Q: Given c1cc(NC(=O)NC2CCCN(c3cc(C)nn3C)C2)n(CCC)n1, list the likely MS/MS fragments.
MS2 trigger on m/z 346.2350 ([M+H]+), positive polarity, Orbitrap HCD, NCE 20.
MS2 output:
m/z: 346.2342 Int.: 2 (C17H28N7O+)
m/z: 221.1398 Int.: 3 (C11H17N4O+)
m/z: 195.1603 Int.: 100 (C10H19N4+)
m/z: 178.1339 Int.: 8 (C10H16N3+)
m/z: 152.0817 Int.: 61 (C7H10N3O+)
